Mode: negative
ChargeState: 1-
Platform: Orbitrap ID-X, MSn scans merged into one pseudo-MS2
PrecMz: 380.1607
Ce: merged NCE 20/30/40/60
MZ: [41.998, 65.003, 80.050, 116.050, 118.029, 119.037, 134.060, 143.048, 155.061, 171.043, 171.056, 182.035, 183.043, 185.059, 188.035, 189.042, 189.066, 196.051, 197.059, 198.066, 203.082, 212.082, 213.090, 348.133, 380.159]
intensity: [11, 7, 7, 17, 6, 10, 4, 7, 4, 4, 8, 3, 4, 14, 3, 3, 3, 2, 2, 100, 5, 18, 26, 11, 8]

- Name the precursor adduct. [M-H]-
- Formula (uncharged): C21H23N3O4
- Are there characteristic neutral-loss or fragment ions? 41.998 = cyanate
- Anyone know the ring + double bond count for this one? 12
- Elucidated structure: COC(=O)C(Cc1ccccc1)NC(=O)c1cc(C(C)C)nc2onc(C)c12
- Identified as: EiM08-20111
